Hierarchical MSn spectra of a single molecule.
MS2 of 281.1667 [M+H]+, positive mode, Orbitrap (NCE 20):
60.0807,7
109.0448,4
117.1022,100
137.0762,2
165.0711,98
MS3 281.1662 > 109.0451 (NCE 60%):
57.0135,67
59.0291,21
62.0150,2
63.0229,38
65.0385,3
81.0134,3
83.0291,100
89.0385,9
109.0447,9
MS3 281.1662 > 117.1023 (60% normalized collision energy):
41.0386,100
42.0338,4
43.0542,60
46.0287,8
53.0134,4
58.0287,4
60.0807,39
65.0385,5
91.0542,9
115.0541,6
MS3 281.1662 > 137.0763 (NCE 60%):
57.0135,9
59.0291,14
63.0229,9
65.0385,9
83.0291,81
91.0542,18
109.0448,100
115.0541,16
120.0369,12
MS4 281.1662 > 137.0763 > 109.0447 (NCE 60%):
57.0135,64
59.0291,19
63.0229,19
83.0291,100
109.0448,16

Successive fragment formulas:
C15H22FN2O2+ -(C8H16N2O2)-> C7H6F+
C15H22FN2O2+ -(C10H9FO)-> C5H13N2O+
C15H22FN2O2+ -(C6H12N2O2)-> C9H10F+ -(C2H4)-> C7H6F+
FORMULA: C15H21FN2O2
SMILES: O1CCCC(NCC(=O)NC(C)C)c2cc(F)ccc21
